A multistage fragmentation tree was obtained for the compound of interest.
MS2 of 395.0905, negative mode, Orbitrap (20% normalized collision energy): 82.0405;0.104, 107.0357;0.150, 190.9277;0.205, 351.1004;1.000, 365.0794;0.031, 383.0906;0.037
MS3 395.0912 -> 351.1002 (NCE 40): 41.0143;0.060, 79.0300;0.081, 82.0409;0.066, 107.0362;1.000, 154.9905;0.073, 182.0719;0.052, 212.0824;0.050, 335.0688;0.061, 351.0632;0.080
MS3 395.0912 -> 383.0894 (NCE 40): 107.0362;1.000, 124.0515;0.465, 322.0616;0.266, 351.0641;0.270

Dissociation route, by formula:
C20H16ClN4O3- -(CO2)-> C19H16ClN4O-
C20H16ClN4O3- -(C)-> C19H16ClN4O3-
- Which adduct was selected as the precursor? [M-H]-
- Which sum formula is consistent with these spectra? C20H17ClN4O3
- What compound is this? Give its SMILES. COc1ccc2c(c1)C(c1ccc(Cl)cc1)=NC(CC(=O)O)c1nnc(C)n1-2
- Proper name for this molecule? I-BET762 carboxylic acid
